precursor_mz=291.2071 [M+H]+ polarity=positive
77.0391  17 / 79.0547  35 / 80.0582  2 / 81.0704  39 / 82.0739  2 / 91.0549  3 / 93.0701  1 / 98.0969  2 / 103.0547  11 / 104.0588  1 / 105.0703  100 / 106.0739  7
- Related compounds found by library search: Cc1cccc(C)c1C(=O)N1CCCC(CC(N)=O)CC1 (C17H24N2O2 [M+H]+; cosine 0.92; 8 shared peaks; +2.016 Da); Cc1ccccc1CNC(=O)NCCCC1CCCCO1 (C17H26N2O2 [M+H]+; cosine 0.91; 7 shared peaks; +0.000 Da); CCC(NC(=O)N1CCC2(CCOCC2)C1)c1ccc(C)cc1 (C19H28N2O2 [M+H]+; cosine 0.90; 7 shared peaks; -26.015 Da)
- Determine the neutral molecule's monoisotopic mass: 290.1994
- Possible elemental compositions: C17H26N2O2 (+1.4 ppm), C14H27FN2O3 (-2.6 ppm), C16H31ClO2 (-4.9 ppm); 8 CHNOPSFCl formulas within 10 ppm
- Candidate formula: C17H26N2O2
- Assign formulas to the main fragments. 105.0703 C8H9+, 103.0547 C8H7+, 81.0704 C6H9+, 79.0547 C6H7+, 77.0391 C6H5+
- Detected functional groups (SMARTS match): alcohol, urea, benzene ring
- Structure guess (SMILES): Cc1cccc(C(C)CNC(=O)NCC2CCC(O)C2)c1
- Instrument: Bruker timsTOF Pro 2
- Which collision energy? 60 eV
- CCS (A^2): 169.0
